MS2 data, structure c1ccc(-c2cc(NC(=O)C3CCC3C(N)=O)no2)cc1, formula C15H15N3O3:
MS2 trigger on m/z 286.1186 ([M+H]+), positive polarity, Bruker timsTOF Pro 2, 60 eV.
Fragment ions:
over 30%: 77.039 / 91.055 / 105.034 / 116.050 / 118.065
5 to 30%: 69.993 / 70.066 / 79.054 / 81.033 / 89.038 / 98.060 / 103.055 / 104.050 / 106.066 / 117.057 / 128.049 / 132.067
up to 5%: 68.050 / 128.062 / 143.074
CCS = 165.3
